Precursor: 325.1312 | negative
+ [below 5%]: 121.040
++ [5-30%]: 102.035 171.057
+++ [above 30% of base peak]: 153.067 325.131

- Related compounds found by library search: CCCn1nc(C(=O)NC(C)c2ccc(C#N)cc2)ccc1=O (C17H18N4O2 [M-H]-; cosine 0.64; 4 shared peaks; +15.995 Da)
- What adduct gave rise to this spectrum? [M-H]-
- Give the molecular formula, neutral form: C17H18N4O3
- Connectivity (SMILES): COCCn1nc(C(=O)NC(C)c2ccc(C#N)cc2)ccc1=O
- Which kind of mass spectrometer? Bruker timsTOF Pro 2
- Which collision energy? 20/40/60 eV combined
- CCS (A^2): 184.8
